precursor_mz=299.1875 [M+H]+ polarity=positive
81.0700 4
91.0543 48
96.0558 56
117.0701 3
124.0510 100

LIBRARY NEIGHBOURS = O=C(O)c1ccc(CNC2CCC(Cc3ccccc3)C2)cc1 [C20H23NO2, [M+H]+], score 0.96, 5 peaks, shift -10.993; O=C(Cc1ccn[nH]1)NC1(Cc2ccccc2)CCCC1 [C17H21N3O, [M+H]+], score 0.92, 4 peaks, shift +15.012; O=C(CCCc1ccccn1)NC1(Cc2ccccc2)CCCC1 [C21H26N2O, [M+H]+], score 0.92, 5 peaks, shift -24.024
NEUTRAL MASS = 298.1794
FORMULA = C17H22N4O
FRAGMENTS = 124.0510 C5H6N3O+, 117.0701 C9H9+, 96.0558 C4H6N3+, 91.0543 C7H7+, 81.0700 C6H9+
DIAGNOSTIC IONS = 91.0543 = benzyl/tropylium
NAME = N-(1-benzylcyclopentyl)-3-(4H-1,2,4-triazol-3-yl)propanamide
SMILES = O=C(CCc1nnc[nH]1)NC1(Cc2ccccc2)CCCC1
INSTRUMENT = Bruker timsTOF Pro 2
COLLISION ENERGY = 40 eV
CCS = 174.3
